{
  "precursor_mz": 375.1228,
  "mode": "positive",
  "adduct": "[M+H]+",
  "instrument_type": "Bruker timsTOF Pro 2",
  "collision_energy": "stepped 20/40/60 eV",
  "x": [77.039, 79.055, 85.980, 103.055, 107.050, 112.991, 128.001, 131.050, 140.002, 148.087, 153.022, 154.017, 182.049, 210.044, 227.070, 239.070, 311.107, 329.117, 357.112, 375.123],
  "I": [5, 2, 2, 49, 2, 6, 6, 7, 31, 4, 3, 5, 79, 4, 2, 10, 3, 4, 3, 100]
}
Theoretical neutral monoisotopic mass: 374.1146
Composition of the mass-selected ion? C18H20ClN4O3+
Major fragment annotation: 182.049 C8H9ClN3+; 140.002 C5H3ClN3+; 131.050 C9H7O+; 128.001 C4H3ClN3+; 103.055 C8H7+
Determine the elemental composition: C18H19ClN4O3
Give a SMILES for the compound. O=C(NCC(C(=O)O)c1ccccc1)c1nc(N2CCCC2)ncc1Cl
